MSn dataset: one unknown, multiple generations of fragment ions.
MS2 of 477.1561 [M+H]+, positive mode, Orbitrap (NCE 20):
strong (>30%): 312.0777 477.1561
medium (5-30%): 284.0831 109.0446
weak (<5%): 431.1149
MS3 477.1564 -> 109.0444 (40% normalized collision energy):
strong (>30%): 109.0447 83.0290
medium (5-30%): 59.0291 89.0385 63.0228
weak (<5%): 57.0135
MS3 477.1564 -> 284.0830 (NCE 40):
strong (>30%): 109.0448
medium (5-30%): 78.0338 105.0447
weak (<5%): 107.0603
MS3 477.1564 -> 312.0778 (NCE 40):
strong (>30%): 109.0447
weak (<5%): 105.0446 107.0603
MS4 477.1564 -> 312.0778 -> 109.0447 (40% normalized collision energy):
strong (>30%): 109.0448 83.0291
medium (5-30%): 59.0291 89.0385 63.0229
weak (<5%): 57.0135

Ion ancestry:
C25H22FN4O5+ -(C18H16N4O5)-> C7H6F+
C25H22FN4O5+ -(C10H11NO3)-> C15H11FN3O2+
C25H22FN4O5+ -(C9H11NO2)-> C16H11FN3O3+ -(C9H5N3O3)-> C7H6F+
Candidate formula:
C25H21FN4O5
Structural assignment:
c1ccc2c(n1)c(=O)n(Cc1ccc(F)cc1)c(=O)n2CC(=O)Nc1ccccc1C(=O)OCC
